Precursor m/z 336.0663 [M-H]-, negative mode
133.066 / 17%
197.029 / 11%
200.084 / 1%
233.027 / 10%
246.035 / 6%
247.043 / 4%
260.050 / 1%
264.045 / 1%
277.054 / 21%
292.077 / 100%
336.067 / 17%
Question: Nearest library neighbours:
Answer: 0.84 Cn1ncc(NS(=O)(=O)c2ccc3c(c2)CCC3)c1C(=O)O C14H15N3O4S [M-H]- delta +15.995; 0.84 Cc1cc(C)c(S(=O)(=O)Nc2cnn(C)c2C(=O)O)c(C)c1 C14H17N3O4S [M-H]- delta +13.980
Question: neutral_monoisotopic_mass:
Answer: 337.0732
Question: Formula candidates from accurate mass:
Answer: C14H21ClFNOS2 (-0.4 ppm), C14H15N3O5S (+1.0 ppm), C9H18F3N3O3S2 (-1.8 ppm); 92 CHNOPSFCl formulas within 10 ppm
Question: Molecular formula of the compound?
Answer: C14H15N3O5S
Question: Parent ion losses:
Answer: CO2 (carbon dioxide) to 292.077
Question: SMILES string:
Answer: Cn1ncc(NS(=O)(=O)c2cccc3c2OCCC3)c1C(=O)O
Question: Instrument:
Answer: Bruker timsTOF Pro 2
Question: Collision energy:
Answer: 20/40/60 eV combined
Question: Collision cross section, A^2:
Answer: 167.6
